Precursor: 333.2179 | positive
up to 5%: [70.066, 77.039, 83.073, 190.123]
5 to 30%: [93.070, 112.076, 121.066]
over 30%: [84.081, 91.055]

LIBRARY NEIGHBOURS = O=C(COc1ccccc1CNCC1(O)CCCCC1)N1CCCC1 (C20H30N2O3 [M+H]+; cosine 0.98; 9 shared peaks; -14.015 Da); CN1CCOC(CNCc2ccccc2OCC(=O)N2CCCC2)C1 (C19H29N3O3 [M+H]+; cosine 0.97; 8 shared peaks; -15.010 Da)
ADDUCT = [M+H]+
CANDIDATE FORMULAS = C19H28N2O3 (+1.9 ppm), C14H29ClN6O (+4.5 ppm), C16H29F5O (-9.7 ppm); 19 CHNOPSFCl formulas within 10 ppm
FORMULA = C19H28N2O3
DIAGNOSTIC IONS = 91.055 = benzyl/tropylium; 77.039 = phenyl; 70.066 = pyrrolinium (proline/pyrrolidine immonium)
SMILES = O=C(COc1ccccc1CNCC1(O)CCCC1)N1CCCC1
INSTRUMENT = Bruker timsTOF Pro 2
COLLISION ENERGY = 60 eV
CCS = 181.7
